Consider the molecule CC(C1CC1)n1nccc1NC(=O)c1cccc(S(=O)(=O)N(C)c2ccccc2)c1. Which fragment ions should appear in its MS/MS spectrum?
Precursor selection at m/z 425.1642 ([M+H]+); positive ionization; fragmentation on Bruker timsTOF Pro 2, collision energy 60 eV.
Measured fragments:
169.067 999
169.062 969
187.075 942
106.066 884 C7H8N+
107.071 651
107.075 512
105.026 146
167.075 133
160.113 131
104.029 118
104.025 117
79.054 112 C6H7+
110.041 81
276.135 71
171.074 69
104.022 63
182.098 62
231.092 57
173.092 54
210.099 52
Ion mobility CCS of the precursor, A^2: 197.8
